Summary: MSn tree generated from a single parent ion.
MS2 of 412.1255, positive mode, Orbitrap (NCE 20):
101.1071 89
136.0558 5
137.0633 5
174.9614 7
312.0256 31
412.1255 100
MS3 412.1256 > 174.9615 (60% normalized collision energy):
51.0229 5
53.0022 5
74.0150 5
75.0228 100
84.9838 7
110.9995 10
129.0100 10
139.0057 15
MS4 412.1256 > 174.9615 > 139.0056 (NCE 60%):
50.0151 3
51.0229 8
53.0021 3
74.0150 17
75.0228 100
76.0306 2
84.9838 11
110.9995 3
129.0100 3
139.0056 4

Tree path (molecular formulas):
C19H24ClFN3O2S+ -(C13H20FN3)-> C6H4ClO2S+
Q: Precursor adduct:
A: [M+H]+
Q: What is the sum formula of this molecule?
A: C19H23ClFN3O2S
Q: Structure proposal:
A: CN1CCN(C(CNS(=O)(=O)c2ccc(Cl)cc2)c2ccc(F)cc2)CC1
